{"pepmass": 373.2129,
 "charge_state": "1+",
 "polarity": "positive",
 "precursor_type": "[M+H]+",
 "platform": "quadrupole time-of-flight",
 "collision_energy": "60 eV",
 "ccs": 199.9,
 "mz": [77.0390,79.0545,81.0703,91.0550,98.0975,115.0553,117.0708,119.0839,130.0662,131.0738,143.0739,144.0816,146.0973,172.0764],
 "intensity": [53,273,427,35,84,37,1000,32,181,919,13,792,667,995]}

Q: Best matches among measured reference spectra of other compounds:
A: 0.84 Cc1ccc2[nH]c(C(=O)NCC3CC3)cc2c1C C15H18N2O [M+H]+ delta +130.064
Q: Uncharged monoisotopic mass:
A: 372.2049
Q: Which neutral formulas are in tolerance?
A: C14H25F5N6 (-1.2 ppm), C21H28N2O4 (+1.9 ppm), C11H26F2N8O4 (+3.0 ppm), C15H29N6O3P (+4.7 ppm), C14H25FN8O3 (+6.1 ppm); 56 CHNOPSFCl formulas within 10 ppm
Q: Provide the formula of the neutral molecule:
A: C21H28N2O4
Q: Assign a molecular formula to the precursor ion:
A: C21H29N2O4+
Q: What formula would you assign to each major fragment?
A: 172.0764 C11H10NO+; 146.0973 C10H12N+; 144.0816 C10H10N+; 131.0738 C9H9N+; 130.0662 C9H8N+; 98.0975 C6H12N+; 81.0703 C6H9+; 79.0545 C6H7+
Q: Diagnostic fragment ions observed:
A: 77.0390 = phenyl
Q: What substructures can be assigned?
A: ester; amide; benzene ring; indole
Q: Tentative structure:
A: CCOC(=O)COC1CCC(NC(=O)c2cc3c(C)c(C)ccc3[nH]2)CC1
Q: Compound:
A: ethyl 2-{[4-(4,5-dimethyl-1H-indole-2-amido)cyclohexyl]oxy}acetate
